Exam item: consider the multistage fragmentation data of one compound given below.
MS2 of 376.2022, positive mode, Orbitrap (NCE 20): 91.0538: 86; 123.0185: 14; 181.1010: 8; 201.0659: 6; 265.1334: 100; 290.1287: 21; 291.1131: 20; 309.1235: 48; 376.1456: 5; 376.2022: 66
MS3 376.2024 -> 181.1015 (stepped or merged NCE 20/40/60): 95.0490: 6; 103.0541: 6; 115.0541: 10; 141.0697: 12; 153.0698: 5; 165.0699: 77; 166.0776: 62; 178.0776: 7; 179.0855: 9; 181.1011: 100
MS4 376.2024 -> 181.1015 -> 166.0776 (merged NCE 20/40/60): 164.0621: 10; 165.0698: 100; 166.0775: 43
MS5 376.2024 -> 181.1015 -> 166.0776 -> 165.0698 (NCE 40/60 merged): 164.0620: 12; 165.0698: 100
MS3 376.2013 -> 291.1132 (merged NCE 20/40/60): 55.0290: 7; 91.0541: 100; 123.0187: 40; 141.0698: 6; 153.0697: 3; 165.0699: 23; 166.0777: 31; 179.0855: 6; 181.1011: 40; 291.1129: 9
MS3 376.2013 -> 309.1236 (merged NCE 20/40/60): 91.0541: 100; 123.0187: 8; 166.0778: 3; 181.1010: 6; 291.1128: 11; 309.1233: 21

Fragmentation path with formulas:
C23H26N3O2+ -(C5H11N)-> C18H15N2O2+
- Identify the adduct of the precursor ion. [M+H]+
- What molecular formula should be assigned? C23H25N3O2
- Assigned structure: O=C(NC1CCCC1)c1cn(Cc2ccccc2)nc1OCc1ccccc1
